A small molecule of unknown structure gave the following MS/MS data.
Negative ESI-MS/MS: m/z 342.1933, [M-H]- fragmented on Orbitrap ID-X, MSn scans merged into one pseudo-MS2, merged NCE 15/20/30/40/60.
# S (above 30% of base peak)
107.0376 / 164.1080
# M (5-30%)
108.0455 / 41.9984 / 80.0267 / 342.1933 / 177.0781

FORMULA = C18H25N5O2
SMILES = Cc1nc2n(n1)CC(NC(=O)Nc1cccc(OCC(C)C)c1)CC2
